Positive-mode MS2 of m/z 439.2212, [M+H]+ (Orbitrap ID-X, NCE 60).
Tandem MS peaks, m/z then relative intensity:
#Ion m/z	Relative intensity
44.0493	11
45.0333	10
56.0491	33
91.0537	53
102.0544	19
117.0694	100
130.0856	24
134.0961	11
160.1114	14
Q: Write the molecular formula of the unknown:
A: C25H30N2O5
Q: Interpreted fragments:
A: 160.1114 C11H14N+, 134.0961 C9H12N+, 130.0856 C6H12NO2+, 117.0694 C9H9+, 102.0544 C4H8NO2+, 91.0537 C7H7+, 56.0491 C3H6N+, 44.0493 C2H6N+
Q: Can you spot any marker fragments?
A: 91.0537 = benzyl/tropylium
Q: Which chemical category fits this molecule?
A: Carboxylic acids and derivatives / Amino acids, peptides, and analogues
Q: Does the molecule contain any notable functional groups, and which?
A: carboxylic acid; ester; amide; secondary amine; benzene ring
Q: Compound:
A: quinapril
Q: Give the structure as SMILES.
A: CCOC(=O)C(CCc1ccccc1)NC(C)C(=O)N1Cc2ccccc2CC1C(=O)O
